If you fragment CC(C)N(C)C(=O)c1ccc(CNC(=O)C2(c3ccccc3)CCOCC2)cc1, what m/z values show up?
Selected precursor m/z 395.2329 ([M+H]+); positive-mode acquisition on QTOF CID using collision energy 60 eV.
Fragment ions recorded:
strong (30-100%) at m/z 91.0547	131.0863.
medium (5-30%) at m/z 103.0547	105.0706	115.0549	116.0621	117.0707	118.0418	120.0814	128.0625	134.0609	143.0860	148.0763.
weak (0-5%) at m/z 72.0813	77.0389	83.0492	90.0469	105.0340	127.0549	165.1028.
Collision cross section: 199.6
